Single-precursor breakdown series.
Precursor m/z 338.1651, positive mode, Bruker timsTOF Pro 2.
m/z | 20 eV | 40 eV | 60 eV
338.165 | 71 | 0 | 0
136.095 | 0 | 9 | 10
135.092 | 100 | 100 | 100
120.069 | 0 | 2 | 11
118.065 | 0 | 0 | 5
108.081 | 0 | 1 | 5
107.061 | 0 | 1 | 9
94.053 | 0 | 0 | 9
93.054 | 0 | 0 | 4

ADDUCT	[M+H]+
FRAGMENTS	135.092 C8H11N2+, 120.069 C7H8N2+
FORMULA	C15H23N5O2S
SMILES	CC(C)Cn1cnc(S(=O)(=O)NCc2cn3c(n2)CCCC3)c1
